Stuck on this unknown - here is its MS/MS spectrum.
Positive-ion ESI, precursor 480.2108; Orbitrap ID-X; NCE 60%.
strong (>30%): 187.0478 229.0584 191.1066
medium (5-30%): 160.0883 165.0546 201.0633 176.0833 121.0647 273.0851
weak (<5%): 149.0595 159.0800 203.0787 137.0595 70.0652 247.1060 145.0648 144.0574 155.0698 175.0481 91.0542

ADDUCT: [M+H]+
FRAGMENTS: 273.0851 C12H12F3N2O2+, 229.0584 C10H8F3N2O+, 201.0633 C9H8F3N2+, 191.1066 C12H15O2+, 187.0478 C8H6F3N2+, 159.0800 C11H11O+, 149.0595 C9H9O2+, 121.0647 C8H9O+
FORMULA: C24H28F3N3O4
GROUPS: methoxy; aniline nitrogen; urea; benzene ring; morpholine; pyrrolidine; trifluoromethyl
SMILES: COc1ccc(C2CCCN2C(=O)Nc2cc(C(F)(F)F)ccc2N2CCOCC2)cc1OC
